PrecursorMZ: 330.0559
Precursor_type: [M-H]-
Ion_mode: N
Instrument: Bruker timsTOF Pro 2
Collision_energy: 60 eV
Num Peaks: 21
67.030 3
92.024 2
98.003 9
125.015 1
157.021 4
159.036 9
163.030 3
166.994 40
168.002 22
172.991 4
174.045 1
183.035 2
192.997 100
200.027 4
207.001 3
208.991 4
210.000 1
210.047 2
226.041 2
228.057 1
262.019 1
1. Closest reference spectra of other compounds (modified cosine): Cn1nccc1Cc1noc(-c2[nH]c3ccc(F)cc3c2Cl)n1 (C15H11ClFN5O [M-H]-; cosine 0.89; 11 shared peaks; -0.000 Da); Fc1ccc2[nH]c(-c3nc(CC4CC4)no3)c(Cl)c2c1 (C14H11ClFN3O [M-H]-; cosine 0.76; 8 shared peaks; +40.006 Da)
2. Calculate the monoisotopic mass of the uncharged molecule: 331.0636
3. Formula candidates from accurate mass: C15H11ClFN5O (-1.3 ppm), C10H11ClF5N5 (+2.6 ppm), C18H12F3NS (-3.3 ppm), C11H12F2N5O3P (-4.2 ppm), C9H15ClF5NO4 (+6.6 ppm); 75 CHNOPSFCl formulas within 10 ppm
4. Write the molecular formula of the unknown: C15H11ClFN5O
5. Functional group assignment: benzene ring, indole, imidazole, aryl fluoride, aryl chloride
6. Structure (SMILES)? CC(c1noc(-c2[nH]c3ccc(F)cc3c2Cl)n1)n1ccnc1
